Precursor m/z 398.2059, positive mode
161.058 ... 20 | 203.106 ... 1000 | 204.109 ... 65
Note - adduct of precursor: [M+H]+. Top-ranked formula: C20H26F3N3O2. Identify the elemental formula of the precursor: C20H27F3N3O2+. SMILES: Cc1noc(C2CCCCN2C(=O)C23CC4CC(C2)CC(C(F)(F)F)(C4)C3)n1. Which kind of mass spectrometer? Bruker timsTOF Pro 2. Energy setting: 40 eV. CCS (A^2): 188.2.
